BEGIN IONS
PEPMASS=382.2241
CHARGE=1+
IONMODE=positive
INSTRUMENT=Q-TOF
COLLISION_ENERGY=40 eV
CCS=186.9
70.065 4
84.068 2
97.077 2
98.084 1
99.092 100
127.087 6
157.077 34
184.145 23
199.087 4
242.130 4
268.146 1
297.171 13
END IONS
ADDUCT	[M+H]+
PRECURSOR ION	C21H28N5O2+
FORMULA	C21H27N5O2
RDBE	11
SMILES	O=C(CN1CCN(C(=O)CCc2cnn(-c3ccccc3)c2)CC1)NC1CC1
